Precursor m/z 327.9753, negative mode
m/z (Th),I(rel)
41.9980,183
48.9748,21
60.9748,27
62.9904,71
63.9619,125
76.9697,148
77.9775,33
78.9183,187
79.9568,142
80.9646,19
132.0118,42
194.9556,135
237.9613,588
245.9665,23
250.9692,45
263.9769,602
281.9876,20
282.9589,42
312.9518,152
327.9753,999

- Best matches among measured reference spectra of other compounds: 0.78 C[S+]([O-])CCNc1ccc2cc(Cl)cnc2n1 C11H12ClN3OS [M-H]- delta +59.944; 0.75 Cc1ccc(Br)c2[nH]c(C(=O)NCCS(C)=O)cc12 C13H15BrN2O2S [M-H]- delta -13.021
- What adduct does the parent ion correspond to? [M-H]-
- Deduce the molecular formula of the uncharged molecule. C11H12BrN3O2S
- Please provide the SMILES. C[S+]([O-])CCNC(=O)c1ccc2c(Br)cnn2c1
- Instrument: Orbitrap ID-X
- Energy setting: NCE 20%
